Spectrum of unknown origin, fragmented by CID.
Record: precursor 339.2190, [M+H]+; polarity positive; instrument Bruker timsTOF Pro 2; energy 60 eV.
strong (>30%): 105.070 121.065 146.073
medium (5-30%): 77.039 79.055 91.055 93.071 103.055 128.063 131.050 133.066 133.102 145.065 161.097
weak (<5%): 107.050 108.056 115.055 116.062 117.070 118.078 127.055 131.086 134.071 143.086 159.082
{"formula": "C20H26N4O", "rdbe": "10", "smiles": "Cc1ccc2c(c1)C(NC1CCN(c3ncccn3)CC1)CCCO2"}
